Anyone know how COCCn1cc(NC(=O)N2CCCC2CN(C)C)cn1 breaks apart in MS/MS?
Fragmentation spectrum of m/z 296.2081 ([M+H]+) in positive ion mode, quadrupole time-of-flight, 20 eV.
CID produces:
{84.0812[33] [C5H10N+], 129.1392[100] [C7H17N2+], 155.1184[2] [C8H15N2O+], 251.1511[18] [C12H19N4O2+], 296.2091[18] [C14H26N5O2+]}
Collision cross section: 175.8
